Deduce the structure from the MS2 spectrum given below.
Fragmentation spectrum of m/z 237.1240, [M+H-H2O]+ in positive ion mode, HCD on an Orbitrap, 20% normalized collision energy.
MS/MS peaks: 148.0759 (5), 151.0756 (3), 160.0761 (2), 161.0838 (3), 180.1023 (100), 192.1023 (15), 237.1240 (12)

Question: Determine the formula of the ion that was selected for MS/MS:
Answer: C12H17N2O3+
Question: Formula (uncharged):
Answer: C12H18N2O4
Question: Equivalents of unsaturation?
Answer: 5
Question: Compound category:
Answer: Benzene and substituted derivatives / Methoxybenzenes
Question: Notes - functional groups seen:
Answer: amide, alcohol, methoxy, primary amine, benzene ring
Question: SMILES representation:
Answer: COc1ccc(OC)c(C(O)CNC(=O)CN)c1
Question: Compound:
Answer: midodrine
